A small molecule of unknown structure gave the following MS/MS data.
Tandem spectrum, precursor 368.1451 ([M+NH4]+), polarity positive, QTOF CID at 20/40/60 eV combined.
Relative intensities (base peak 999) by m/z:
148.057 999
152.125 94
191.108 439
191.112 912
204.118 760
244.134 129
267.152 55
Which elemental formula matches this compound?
C17H19FN2O3S
Write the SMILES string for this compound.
Cc1cc(CS(=O)(=O)N2CC3(CCCC3)c3cccc(F)c32)no1
